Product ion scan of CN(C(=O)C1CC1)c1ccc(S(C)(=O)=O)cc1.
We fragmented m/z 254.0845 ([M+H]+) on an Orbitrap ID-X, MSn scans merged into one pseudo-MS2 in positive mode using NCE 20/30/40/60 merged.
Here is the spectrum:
mz: [69.033, 91.054, 104.049, 105.057, 118.065, 122.060, 146.060, 147.068, 175.099, 184.043, 212.038, 254.085]
intensity: [0.11, 0.22, 0.11, 0.14, 0.35, 0.16, 0.12, 1.00, 0.13, 0.11, 0.27, 0.33]
annotation: ["C4H5O+", "C7H7+", "C7H6N+", "C7H7N+", "C8H8N+", null, "C9H8NO+", "C9H9NO+", "C11H13NO+", "C8H10NO2S+", "C9H10NO3S+", "C12H16NO3S+"]
